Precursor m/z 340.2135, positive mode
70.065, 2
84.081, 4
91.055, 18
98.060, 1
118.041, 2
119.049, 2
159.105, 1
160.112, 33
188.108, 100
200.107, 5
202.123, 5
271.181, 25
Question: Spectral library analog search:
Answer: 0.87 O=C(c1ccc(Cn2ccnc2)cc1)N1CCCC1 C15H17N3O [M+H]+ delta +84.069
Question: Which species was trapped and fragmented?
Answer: [M+H]+
Question: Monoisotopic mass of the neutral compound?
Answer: 339.2059
Question: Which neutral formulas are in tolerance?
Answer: C11H27ClFN9 (+0.1 ppm), C19H25N5O (+0.9 ppm), C16H34FNOS2 (-1.1 ppm), C15H31ClFN3O2 (-7.8 ppm), C12H30N5O4P (+7.9 ppm); 23 CHNOPSFCl formulas within 10 ppm
Question: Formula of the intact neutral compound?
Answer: C19H25N5O
Question: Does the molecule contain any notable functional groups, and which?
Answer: amide; tertiary amine; benzene ring; pyrrolidine
Question: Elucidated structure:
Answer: O=C(c1ccc(CN2CCCC2Cn2cncn2)cc1)N1CCCC1
Question: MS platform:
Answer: Bruker timsTOF Pro 2
Question: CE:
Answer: 40 eV
Question: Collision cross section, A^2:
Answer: 176.6
